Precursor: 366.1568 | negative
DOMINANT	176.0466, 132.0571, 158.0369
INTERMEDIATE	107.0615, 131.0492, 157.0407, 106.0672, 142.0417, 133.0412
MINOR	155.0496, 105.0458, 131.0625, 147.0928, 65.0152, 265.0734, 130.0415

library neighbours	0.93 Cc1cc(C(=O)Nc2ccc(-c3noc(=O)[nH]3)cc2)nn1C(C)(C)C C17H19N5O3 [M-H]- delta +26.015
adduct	[M-H]-
candidate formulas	C19H21N5O3 (-1.0 ppm), C16H27F2NO4S (+3.2 ppm), C11H25F4N5O2S (-6.6 ppm), C11H22FN7O6 (+6.9 ppm), C17H18FN9 (-7.7 ppm); 58 CHNOPSFCl formulas within 10 ppm
formula	C19H21N5O3
fragments	176.0466 C8H6N3O2-, 158.0369 C8H4N3O-, 132.0571 C7H6N3-
groups	amide, benzene ring, pyrazole
smiles	CC(C)(C)n1nc(C(=O)Nc2ccc(-c3noc(=O)[nH]3)cc2)cc1C1CC1
instrument	Bruker timsTOF Pro 2
collision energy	60 eV
ccs	209.0
